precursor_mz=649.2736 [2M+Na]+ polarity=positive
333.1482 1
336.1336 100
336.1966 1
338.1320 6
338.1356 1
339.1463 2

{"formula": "C17H19N3O3", "precursor_ion": "C34H38N6NaO6+", "instrument": "Bruker timsTOF Pro 2", "collision_energy": "40 eV", "ccs": "252.2"}
